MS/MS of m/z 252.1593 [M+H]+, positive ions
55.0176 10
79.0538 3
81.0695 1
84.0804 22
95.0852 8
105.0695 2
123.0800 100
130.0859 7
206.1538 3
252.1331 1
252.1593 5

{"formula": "C14H21NO3", "groups": "carboxylic acid; amide", "smiles": "O=C(NC1(C(=O)O)CCCC1)C1CC12CCCC2", "instrument": "Orbitrap ID-X", "collision_energy": "NCE 20%"}
